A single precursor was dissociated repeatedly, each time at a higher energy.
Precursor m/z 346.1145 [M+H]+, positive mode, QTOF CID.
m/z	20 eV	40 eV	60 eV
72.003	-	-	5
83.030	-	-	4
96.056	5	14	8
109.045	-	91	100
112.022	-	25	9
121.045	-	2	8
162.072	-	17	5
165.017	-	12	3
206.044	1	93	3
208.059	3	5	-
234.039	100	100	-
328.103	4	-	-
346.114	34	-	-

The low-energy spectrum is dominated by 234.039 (C12H9FNOS+), the high-energy spectrum by 109.045 (C7H6F+).
Major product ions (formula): 234.039 C12H9FNOS+, 206.044 C11H9FNS+, 109.045 C7H6F+. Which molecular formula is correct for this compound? C16H16FN5OS. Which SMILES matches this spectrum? Cc1nc(Cc2ccc(F)cc2)sc1C(=O)NCc1ncn(C)n1.
